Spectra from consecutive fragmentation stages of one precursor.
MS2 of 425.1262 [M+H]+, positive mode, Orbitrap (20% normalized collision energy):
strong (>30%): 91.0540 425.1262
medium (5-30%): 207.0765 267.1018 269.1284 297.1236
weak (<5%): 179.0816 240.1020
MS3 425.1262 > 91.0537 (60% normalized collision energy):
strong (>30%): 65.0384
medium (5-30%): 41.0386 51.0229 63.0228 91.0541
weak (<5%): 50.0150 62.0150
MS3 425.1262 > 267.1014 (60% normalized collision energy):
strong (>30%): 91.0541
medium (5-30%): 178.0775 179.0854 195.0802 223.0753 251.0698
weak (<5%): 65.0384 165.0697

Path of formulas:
C23H22ClN2O4+ -(C16H15ClN2O4)-> C7H7+
formula: C23H21ClN2O4
smiles: COc1cccc(C=NNC(=O)COc2ccc(Cl)cc2)c1OCc1ccccc1
